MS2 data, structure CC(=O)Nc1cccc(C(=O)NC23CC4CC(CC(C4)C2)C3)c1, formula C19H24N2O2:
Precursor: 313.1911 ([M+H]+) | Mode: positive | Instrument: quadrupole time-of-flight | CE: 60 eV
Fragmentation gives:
67.055 → 96
77.039 → 419
79.055 → 665
81.070 → 236
91.055 → 295
93.070 → 832
105.070 → 72
107.086 → 486
135.118 → 999
Collision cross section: 181.3
